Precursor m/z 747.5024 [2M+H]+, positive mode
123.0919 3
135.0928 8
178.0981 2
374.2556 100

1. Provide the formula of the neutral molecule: C20H31N5O2
2. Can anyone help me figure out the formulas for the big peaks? 374.2556 C20H32N5O2+, 135.0928 C8H11N2+
3. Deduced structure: CC(=O)N1CCN(C(=O)NCc2cnc3n2CCCC3)CC12CCCCC2
4. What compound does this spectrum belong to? 1-acetyl-N-({5H,6H,7H,8H-imidazo[1,2-a]pyridin-3-yl}methyl)-1,4-diazaspiro[5.5]undecane-4-carboxamide
5. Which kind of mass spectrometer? Bruker timsTOF Pro 2
6. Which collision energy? stepped 20/40/60 eV
7. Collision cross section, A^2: 260.5
